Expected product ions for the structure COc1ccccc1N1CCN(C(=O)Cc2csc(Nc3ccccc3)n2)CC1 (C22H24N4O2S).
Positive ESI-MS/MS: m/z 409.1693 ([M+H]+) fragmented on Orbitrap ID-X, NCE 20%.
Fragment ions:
MZ:
189.0486 193.1336 217.0433 260.0855 286.1014 409.1695
I:
2 55 63 4 4 100
assignment:
[C10H9N2S+] [C11H17N2O+] [C11H9N2OS+] [C13H14N3OS+] [C15H16N3OS+] [C22H25N4O2S+]
